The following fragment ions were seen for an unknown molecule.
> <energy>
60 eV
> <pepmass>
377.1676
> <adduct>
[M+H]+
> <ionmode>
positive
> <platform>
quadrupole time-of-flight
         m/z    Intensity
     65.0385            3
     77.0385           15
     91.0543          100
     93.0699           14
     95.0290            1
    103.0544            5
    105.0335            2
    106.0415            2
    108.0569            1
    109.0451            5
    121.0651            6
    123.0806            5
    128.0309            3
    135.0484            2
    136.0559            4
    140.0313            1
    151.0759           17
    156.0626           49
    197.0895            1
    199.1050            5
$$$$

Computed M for [M+H]+: 377.1676 - 1.0073 = 376.1603
10 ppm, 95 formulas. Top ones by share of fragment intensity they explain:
C13H22F2N8OS -0.6 ppm, 100%
C20H22F2N2O3 +1.3 ppm, 100%
C17H23F3N2O4 -1.8 ppm, 100%
C12H21FN8O5 -4.2 ppm, 100%
The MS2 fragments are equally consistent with C20H22F2N2O3 and with C17H23F3N2O4; C20H22F2N2O3 is the formula (+1.3 ppm, RDBE 10).
Fragments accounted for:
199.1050 C10H13F2N2+, loss of C10H10O3
156.0626 C8H8F2N+, loss of C12H15NO3
151.0759 C9H11O2+, loss of C11H12F2N2O
123.0806 C8H11O+, loss of C12H12F2N2O2
121.0651 C8H9O+, loss of C12H14F2N2O2
109.0451 C7H6F+, loss of C13H17FN2O3; fluorobenzyl
93.0699 C7H9+, loss of C13H14F2N2O3
91.0543 C7H7+, loss of C13H16F2N2O3; benzyl/tropylium
77.0385 C6H5+, loss of C14H18F2N2O3; phenyl
Observed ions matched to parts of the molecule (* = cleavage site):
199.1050 *N1CCN(c2c(F)cccc2F)CC1
151.0759 *Cc1c(OC)cccc1OC
Identified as COc1cccc(OC)c1CC(=O)N1CCN(c2c(F)cccc2F)CC1 (molecular formula C20H22F2N2O3).
